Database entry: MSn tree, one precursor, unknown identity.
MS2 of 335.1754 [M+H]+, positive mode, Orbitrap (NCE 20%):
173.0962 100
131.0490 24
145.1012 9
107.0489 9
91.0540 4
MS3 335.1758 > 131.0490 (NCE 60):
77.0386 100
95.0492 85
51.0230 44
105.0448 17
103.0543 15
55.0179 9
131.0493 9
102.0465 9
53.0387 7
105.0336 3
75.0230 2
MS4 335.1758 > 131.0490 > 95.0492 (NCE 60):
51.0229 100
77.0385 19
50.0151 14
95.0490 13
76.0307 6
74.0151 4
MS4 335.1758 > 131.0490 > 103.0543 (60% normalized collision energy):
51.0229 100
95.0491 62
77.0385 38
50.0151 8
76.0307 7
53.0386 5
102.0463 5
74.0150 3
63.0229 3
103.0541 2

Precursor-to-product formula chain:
C21H23N2O2+ -(C12H16N2O)-> C9H7O+ -(C3)-> C6H7O+
C21H23N2O2+ -(C12H16N2O)-> C9H7O+ -(CO)-> C8H7+
Q: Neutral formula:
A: C21H22N2O2
Q: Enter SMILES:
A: N#Cc1ccc(OCCNC2CC3(CCC3)Oc3ccccc32)cc1
